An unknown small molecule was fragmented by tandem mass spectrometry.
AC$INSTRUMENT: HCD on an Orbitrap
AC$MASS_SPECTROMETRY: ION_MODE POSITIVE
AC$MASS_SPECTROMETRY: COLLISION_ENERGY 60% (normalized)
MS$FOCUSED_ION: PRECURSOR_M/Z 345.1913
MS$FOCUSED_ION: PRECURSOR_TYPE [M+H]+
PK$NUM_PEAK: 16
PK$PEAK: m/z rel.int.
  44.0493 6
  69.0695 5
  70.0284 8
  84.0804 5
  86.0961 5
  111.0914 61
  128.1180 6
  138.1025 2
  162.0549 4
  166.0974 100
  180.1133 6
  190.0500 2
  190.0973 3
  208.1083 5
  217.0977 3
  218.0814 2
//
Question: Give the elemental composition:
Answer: C18H24N4O3
Question: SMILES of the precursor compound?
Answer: CCOc1ccc(NC(=O)C2CC(=O)NC(N3CCCCC3)=N2)cc1
